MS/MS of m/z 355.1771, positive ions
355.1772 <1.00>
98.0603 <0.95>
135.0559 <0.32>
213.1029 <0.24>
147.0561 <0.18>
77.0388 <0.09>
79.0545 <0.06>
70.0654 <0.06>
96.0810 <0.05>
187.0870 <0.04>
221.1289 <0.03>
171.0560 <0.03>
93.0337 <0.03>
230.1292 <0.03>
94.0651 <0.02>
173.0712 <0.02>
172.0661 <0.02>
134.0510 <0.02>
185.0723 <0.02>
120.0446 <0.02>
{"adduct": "[M+H]+", "candidate_formulas": "C11H24ClFN8O2 (+1.0 ppm), C19H22N4O3 (+1.8 ppm), C14H31ClN4S2 (+5.5 ppm), C18H26O7 (+5.6 ppm), C14H28F2N4S2 (-7.1 ppm); 53 CHNOPSFCl formulas within 10 ppm", "formula": "C19H22N4O3", "precursor_ion": "C19H23N4O3+", "smiles": "CN1C(=O)CCC1C(=O)NC1CC2(C1)CC2Nc1nc2ccccc2o1", "instrument": "Bruker timsTOF Pro 2", "collision_energy": "20/40/60 eV combined", "ccs": "180.1"}
